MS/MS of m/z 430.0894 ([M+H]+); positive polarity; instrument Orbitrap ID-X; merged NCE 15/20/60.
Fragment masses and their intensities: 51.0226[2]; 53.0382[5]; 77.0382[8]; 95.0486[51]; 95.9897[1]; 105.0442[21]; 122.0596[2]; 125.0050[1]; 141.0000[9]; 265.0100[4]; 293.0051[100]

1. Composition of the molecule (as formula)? C20H19N3O4S2
2. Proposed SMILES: CCOc1ccc(NC(=O)CSc2ccc(S(=O)(=O)c3ccccc3)nn2)cc1
3. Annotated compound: 2-{[6-(BENZENESULFONYL)PYRIDAZIN-3-YL]SULFANYL}-N-(4-ETHOXYPHENYL)ACETAMIDE
